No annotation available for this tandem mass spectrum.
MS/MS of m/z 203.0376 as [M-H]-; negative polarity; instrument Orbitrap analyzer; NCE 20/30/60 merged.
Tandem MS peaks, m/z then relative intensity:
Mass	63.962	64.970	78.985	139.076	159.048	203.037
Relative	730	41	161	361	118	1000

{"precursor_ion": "C8H11O4S-", "fragments": "159.048 C7H11O2S-; 139.076 C8H11O2-; 78.985 CH3O2S-; 64.970 HO2S-; 63.962 O2S-", "formula": "C8H12O4S", "groups": "carboxylic acid", "smiles": "C1CS(=O)(=O)C2CCC1(C(=O)O)C2"}
